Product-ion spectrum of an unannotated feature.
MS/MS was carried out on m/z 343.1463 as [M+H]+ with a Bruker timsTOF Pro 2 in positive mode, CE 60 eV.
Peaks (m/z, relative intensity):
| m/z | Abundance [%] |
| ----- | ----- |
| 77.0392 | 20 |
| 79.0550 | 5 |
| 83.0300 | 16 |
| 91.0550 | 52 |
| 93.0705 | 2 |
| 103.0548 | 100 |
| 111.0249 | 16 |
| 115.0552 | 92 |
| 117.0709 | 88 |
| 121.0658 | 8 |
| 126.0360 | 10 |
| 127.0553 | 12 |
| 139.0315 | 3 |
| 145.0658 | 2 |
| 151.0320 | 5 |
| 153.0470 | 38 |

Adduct [M+H]+ -> M = 343.1463 - 1.0073 = 342.1390 Da
Accurate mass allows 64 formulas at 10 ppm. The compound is C19H19FN2O3 (+3.1 ppm, 11 rings plus double bonds).
With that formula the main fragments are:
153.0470 C7H6FN2O+, loss of C12H14O2
151.0320 C7H4FN2O+, loss of C12H16O2
127.0553 C7H8FO+, loss of C12H12N2O2
111.0249 C6H4FO+, loss of C13H16N2O2
83.0300 C5H4F+, loss of C14H16N2O3
Bond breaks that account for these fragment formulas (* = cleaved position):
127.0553 *COc1ccc(*)cc1F
111.0249 *Oc1ccc(*)cc1F
The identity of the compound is CCOc1ccc(-c2noc(CC(O)Cc3ccccc3)n2)cc1F, formula C19H19FN2O3.
